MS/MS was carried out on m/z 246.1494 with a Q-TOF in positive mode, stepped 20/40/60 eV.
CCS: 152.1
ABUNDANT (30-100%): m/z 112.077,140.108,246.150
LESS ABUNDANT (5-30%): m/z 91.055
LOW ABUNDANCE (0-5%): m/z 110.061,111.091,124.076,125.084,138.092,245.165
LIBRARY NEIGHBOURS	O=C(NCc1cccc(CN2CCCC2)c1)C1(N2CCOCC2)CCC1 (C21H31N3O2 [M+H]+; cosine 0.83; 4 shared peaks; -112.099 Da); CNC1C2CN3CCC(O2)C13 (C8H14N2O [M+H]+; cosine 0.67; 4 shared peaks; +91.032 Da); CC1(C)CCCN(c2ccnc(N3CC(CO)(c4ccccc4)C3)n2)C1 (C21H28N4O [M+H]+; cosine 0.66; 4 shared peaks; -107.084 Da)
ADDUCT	[M+H-NH3]+
NEUTRAL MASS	262.1681
CANDIDATE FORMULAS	C15H22N2O2 (+2.1 ppm), C12H23FN2O3 (-2.3 ppm), C10H23ClN6 (+5.3 ppm), C8H19FN8O (+8.0 ppm); 7 CHNOPSFCl formulas within 10 ppm
FORMULA	C15H22N2O2
FRAGMENTS	140.108 C8H14NO+; 112.077 C6H10NO+; 91.055 C7H7+
SMILES	CN(CCN)C(=O)C1CCCOC1c1ccccc1
